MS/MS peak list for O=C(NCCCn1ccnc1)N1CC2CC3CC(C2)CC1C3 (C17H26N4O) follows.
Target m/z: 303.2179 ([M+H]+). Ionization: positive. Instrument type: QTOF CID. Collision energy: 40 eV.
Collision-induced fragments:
[135.1174,14%]
[150.1282,3%]
[178.1235,30%]
[235.1813,100%]
